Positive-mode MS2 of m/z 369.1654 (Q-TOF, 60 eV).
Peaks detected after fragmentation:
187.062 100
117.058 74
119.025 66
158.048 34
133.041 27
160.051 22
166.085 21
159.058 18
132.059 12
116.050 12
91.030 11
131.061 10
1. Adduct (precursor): [M+H]+
2. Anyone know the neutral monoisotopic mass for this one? 368.1572
3. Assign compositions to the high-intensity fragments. 187.062 C9H7N4O+; 166.085 C7H11F3N+; 160.051 C8H6N3O+; 133.041 C7H5N2O+; 119.025 C6H3N2O+
4. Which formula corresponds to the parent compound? C16H19F3N6O
5. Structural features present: tertiary amine; urea; pyridine; pyrrolidine; pyrazole; trifluoromethyl
6. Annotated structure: O=C(NCC1CCN(CC(F)(F)F)C1)Nc1ccc(-n2cccn2)nc1
